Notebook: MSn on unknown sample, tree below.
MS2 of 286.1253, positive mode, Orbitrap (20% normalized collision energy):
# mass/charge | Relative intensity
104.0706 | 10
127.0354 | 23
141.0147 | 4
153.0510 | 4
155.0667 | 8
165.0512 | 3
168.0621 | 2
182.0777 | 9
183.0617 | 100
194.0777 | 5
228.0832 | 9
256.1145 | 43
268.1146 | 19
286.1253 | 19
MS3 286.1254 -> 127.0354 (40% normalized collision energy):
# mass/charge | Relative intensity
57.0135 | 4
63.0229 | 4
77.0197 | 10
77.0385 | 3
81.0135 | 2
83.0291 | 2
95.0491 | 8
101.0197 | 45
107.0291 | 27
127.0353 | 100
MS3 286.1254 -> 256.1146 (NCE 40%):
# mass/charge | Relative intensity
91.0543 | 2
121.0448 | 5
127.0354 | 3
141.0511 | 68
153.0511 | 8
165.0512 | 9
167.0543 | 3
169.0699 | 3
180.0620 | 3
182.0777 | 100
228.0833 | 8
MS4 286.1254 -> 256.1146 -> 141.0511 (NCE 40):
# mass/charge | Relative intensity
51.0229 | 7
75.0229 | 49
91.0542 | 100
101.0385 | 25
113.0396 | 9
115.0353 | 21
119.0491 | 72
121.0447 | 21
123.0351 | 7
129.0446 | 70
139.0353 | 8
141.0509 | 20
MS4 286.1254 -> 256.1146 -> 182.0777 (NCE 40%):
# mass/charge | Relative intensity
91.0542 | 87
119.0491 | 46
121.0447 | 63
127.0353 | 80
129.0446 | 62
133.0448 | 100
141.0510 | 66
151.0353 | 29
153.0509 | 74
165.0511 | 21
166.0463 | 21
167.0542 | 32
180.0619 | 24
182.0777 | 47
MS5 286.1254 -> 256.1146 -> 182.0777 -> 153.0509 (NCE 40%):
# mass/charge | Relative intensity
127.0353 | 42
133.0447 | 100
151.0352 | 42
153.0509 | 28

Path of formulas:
C14H18F2NO3+ -(C7H13NO3)-> C7H5F2+
C14H18F2NO3+ -(CH2O)-> C13H16F2NO2+ -(C5H9NO2)-> C8H7F2+
C14H18F2NO3+ -(CH2O)-> C13H16F2NO2+ -(C3H6O2)-> C10H10F2N+ -(CH3N)-> C9H7F2+
{"adduct": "[M+H]+", "formula": "C14H17F2NO3", "smiles": "C(NC1CCOC1c1ccc(F)c(F)c1)C(=O)OCC"}
